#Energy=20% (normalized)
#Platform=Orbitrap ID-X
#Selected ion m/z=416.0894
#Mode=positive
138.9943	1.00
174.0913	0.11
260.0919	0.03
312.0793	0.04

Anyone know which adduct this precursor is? [M+H]+. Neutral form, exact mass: 415.0823. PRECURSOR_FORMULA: C21H19ClNO6+. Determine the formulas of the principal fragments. 312.0793 C18H15ClNO2+; 174.0913 C11H12NO+; 138.9943 C7H4ClO+. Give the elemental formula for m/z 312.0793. C18H15ClNO2+. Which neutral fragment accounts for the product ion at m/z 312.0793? C3H4O4. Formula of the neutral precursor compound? C21H18ClNO6. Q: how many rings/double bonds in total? 13. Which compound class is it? Indoles and derivatives / Benzoylindoles. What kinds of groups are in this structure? carboxylic acid, ester, methoxy, benzene ring, indole, aryl chloride. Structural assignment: OC(=O)COC(=O)Cc1c(C)n(C(=O)c2ccc(Cl)cc2)c2ccc(OC)cc12. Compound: acemetacin.
